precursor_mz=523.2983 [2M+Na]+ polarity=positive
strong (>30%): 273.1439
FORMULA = C11H18N6O
INSTRUMENT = Bruker timsTOF Pro 2
COLLISION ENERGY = 20 eV
CCS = 221.1
